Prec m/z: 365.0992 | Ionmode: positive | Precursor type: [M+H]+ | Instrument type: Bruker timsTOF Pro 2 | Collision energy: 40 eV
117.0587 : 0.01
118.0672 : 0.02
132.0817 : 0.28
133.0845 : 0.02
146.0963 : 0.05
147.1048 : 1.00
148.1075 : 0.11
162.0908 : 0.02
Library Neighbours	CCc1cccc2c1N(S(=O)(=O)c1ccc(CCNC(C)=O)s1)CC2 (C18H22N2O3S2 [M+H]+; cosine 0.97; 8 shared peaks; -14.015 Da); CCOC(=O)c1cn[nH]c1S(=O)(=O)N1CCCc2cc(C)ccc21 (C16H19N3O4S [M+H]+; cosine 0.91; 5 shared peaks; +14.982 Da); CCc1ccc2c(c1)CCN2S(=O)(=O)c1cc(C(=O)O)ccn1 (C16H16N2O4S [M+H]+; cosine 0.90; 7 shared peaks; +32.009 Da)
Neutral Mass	364.0915
Candidate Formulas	C17H20N2O3S2 (+1.1 ppm), C14H16ClF3N4O2 (+1.5 ppm), C12H15ClF6N4 (+8.2 ppm); 136 CHNOPSFCl formulas within 10 ppm
Formula	C17H20N2O3S2
Fragments	147.1048 C10H13N+; 146.0963 C10H12N+; 132.0817 C9H10N+
Smiles	C1Cc2cccc(CC)c2N1S(=O)(=O)c1ccc(CNC(C)=O)s1
